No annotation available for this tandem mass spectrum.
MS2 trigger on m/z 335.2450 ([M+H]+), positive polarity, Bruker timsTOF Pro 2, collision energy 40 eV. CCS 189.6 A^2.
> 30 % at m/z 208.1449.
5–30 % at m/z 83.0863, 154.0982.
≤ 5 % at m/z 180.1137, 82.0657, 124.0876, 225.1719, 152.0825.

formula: C18H30N4O2
smiles: C1CN(c2noc(C(C)(C)C)n2)CCC1NC(=O)CC1CCCC1
